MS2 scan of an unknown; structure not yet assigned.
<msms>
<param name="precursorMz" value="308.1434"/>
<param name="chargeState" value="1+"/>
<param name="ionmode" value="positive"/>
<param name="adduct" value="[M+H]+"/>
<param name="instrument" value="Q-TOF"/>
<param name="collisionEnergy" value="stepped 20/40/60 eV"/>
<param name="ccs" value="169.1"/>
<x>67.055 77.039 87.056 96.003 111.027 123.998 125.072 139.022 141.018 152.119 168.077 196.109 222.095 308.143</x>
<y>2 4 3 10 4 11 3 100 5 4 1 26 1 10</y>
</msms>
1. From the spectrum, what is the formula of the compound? C15H21N3O2S
2. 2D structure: CCc1ccc(C(=O)N2CCC(N3CCNC3=O)CC2)s1
